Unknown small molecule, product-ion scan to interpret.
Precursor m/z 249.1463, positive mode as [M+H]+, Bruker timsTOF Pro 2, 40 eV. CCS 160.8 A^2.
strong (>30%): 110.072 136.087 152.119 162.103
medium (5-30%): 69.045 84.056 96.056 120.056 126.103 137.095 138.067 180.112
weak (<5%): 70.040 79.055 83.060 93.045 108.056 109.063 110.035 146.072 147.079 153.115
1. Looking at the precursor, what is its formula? C11H17N6O+
2. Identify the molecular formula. C11H16N6O
3. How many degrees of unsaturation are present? 7
4. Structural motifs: amide; pyrazole
5. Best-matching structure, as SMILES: [nH]1nc(C(C)C)cc1NC(=O)C(C)n1cncn1
6. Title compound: N-[3-(propan-2-yl)-1H-pyrazol-5-yl]-2-(1H-1,2,4-triazol-1-yl)propanamide
